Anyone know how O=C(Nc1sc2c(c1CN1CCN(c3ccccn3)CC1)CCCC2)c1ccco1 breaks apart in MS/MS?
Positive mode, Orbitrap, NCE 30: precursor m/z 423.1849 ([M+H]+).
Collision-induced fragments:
164.1182 -- 100
192.0476 -- 88
260.0739 -- 50
232.0791 -- 13
423.1819 -- 7
121.0761 -- 5
